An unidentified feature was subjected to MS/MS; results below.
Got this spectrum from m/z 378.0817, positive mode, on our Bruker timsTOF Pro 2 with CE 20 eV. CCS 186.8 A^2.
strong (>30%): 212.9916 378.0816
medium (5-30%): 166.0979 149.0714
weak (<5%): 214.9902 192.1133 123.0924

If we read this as [M+H]+, the neutral should be 378.0817 - 1.0073 = 377.0744 Da.
The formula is C17H20BrN3O2 (+1.4 ppm, RDBE 9).
Fragment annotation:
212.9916 C9H10BrO+, loss of C8H11N3O
166.0979 C8H12N3O+, loss of C9H9BrO
149.0714 C8H9N2O+, loss of C9H12BrNO
Possible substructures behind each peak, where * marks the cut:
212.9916 *C(C)c1ccc(Br)cc1OC
166.0979 *NC(=O)c1cnn2c1CCCC2
149.0714 *C(=O)c1cnn2c1CCCC2
Correct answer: COc1cc(Br)ccc1C(C)NC(=O)c1cnn2c1CCCC2 with formula C17H20BrN3O2
